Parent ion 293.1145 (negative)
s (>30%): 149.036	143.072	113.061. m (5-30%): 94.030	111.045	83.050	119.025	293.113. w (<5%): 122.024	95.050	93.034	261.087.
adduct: [M-H]-
formula: C14H18N2O5
groups: ester, amide, methoxy, pyridine
smiles: C1CC(CNC(=O)c2cccnc2O)(C(=O)OC)CCO1
instrument: Bruker timsTOF Pro 2
collision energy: 40 eV
ccs: 167.6
